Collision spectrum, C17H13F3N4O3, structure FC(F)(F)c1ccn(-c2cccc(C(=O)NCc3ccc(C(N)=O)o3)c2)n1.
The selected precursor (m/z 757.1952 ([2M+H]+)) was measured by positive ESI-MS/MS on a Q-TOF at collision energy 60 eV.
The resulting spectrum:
n Mass intensity Ion
1 81.0348 23
2 96.0457 25
3 112.0394 140 C5H6NO2+
4 124.0398 448 C6H6NO2+
5 362.0749 999 C17H11F3N3O3+
